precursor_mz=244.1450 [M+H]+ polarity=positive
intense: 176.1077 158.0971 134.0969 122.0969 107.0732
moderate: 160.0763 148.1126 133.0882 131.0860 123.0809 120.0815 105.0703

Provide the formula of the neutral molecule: C14H17N3O
Q: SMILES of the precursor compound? Cc1ccc(NC(=O)CCn2cccn2)cc1C
Instrument: Bruker timsTOF Pro 2
Energy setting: 40 eV
CCS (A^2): 159.8
